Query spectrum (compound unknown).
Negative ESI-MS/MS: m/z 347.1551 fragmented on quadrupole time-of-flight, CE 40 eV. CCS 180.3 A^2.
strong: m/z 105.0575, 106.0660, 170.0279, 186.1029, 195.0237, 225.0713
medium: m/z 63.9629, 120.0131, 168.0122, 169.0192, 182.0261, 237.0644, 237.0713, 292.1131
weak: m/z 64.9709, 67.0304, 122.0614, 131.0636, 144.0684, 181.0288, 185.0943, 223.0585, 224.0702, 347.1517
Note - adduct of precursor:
[M-H]-
What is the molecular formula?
C17H24N4O2S
Any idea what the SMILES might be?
Cc1c(NCc2nccn2C(C)C)cccc1S(=O)(=O)NC1CC1
